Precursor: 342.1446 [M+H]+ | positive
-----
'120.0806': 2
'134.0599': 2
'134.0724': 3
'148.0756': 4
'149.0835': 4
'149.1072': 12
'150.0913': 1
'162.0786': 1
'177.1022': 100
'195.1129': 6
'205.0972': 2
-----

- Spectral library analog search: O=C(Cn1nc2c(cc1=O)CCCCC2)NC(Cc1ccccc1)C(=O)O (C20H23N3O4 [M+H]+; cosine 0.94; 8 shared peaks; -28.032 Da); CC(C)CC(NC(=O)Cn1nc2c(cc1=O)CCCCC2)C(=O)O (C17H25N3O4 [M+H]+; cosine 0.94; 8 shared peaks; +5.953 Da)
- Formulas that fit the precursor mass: C18H19N3O4 (-0.7 ppm), C10H23N5O6S (+1.2 ppm), C13H19F4N3O3 (+3.1 ppm), C12H25Cl2N5O2 (-3.5 ppm), C15H20FN3O5 (-4.0 ppm); 28 CHNOPSFCl formulas within 5 ppm
- Deduce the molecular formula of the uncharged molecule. C18H19N3O4
- Product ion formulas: 177.1022 C10H13N2O+; 149.1072 C9H13N2+; 149.0835 C9H11NO+; 148.0756 C9H10NO+
- Assigned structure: C1Oc2ccc(NC(=O)Cn3nc4c(cc3=O)CC(C)CC4)cc2O1
- MS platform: Orbitrap ID-X
- Energy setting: 60% (normalized)
